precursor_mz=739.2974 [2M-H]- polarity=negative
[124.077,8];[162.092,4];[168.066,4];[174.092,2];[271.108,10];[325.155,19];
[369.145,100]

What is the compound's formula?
C20H22N2O5
What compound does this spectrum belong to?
2-methyl-5-({N-methyl-1-[1-(4-methylphenyl)-2-oxopyrrolidin-3-yl]formamido}methyl)furan-3-carboxylic acid
Structure, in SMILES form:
Cc1ccc(N2CCC(C(=O)N(C)Cc3cc(C(=O)O)c(C)o3)C2=O)cc1
MS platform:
Bruker timsTOF Pro 2
CE:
20/40/60 eV combined
CCS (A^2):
274.1
